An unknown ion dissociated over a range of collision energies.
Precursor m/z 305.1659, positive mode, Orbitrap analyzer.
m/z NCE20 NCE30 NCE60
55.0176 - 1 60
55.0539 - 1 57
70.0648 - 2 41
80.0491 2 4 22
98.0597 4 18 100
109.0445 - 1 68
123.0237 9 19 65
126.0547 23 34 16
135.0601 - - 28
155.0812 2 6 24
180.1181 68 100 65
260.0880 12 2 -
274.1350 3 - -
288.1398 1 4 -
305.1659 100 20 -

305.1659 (C17H22FN2O2+) dominates at low energy and 98.0597 (C5H8NO+) at high energy.
Which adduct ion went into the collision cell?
[M+H]+
Chemical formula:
C17H21FN2O2
Putative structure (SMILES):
O=C1CC(C(=O)N2CCC(Cc3ccc(F)cc3)C2)CCN1
